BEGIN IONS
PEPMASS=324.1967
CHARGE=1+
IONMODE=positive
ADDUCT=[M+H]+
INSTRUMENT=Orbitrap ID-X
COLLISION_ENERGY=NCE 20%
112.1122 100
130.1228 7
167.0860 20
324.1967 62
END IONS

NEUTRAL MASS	323.1885
FORMULA	C21H25NO2
FRAGMENTS	167.0860 C13H11+; 130.1228 C7H16NO+; 112.1122 C7H14N+
CLASS	Benzenoids > Benzene and substituted derivatives > Diphenylmethanes
NAME	piperidolate
SMILES	CCN1CCCC(OC(=O)C(c2ccccc2)c2ccccc2)C1
